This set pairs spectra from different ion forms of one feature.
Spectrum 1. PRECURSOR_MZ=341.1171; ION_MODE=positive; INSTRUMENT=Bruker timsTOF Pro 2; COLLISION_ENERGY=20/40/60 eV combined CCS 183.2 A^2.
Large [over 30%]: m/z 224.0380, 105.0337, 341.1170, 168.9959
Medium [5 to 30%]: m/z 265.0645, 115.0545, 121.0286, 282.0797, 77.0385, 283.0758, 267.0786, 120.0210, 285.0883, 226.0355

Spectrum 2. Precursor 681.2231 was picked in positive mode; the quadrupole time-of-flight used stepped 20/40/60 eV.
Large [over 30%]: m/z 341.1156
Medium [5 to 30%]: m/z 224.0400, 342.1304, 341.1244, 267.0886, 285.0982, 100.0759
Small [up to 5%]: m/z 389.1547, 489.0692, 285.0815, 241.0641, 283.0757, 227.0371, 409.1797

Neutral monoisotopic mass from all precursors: 340.1098 from 341.1171 as [M+H]+; 340.1079 from 681.2231 as [2M+H]+.
Q: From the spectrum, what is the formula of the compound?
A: C15H20N2O5S
Q: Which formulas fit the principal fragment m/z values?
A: from the [2M+H]+ precursor, 341.1156 C15H21N2O5S+, 241.0641 C10H13N2O3S+, 100.0759 C5H10NO+
Q: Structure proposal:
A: c1(S(=O)(=O)NCC=C)cccc(C(=O)NCC2OCCCO2)c1
